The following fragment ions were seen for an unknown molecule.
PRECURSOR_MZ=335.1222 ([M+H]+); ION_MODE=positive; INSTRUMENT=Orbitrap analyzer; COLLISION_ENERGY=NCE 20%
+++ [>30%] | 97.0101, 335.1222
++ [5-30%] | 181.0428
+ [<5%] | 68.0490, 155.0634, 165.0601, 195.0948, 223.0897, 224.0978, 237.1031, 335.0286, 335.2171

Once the [M+H]+ adduct is accounted for, M = 335.1222 - 1.0073 = 334.1149 Da.
Accurate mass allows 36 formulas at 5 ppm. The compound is C17H19FN2O2S (-0.6 ppm, 9 rings plus double bonds).
Annotated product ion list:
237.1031 C12H14FN2O2+, loss of C5H6S
195.0948 C10H15N2S+, loss of C7H5FO2
181.0428 C8H9N2OS+, loss of C9H11FO
97.0101 C5H5S+, loss of C12H15FN2O2
68.0490 C4H6N+, loss of C13H14FNO2S
These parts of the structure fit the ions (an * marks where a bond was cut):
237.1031 *N1CCC(NC(=O)COc2ccc(F)cc2)C1
97.0101 *Cc1ccsc1
68.0490 *C1CCN(*)C1
Annotation: O=C(COc1ccc(F)cc1)NC1CCN(Cc2ccsc2)C1, C17H19FN2O2S
